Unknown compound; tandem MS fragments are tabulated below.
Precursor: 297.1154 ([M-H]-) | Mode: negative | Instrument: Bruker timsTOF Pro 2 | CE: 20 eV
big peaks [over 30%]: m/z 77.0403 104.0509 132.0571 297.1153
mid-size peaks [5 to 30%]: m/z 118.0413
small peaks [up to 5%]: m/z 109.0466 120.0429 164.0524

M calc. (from [M-H]-): 297.1154 + 1.0073 = 298.1227 Da
formula_candidates=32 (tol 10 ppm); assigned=C16H15FN4O; error=-1.0 ppm; rdbe=11
Proposed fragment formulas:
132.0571 C7H6N3-, loss of C9H8FNO
118.0413 C6H4N3-, loss of C10H10FNO
Note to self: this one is O=C(Cn1nnc2ccccc21)NCCc1cccc(F)c1, C16H15FN4O.
